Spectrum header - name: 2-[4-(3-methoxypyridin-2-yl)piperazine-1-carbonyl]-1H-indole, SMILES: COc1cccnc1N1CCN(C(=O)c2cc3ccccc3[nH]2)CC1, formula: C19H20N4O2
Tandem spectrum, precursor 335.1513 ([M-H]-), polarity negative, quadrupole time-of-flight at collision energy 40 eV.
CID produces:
108.0329 = 10.2, 116.0499 = 100.0, 130.0658 = 4.9, 185.0713 = 18.0, 234.0679 = 4.6
CCS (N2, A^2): 188.7
